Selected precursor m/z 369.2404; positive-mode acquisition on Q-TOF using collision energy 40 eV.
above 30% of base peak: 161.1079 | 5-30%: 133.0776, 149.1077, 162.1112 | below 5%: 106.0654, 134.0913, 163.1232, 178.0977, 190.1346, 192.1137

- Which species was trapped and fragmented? [M+H]+
- Anyone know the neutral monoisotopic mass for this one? 368.2325
- Assign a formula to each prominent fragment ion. 161.1079 C10H13N2+; 149.1077 C9H13N2+; 133.0776 C8H9N2+
- Determine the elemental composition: C20H28N6O
- Sum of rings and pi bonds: 10
- Structure, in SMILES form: CN1C(=O)CC(CNCc2ccc(N3CCCC3)nc2)C1c1cnn(C)c1
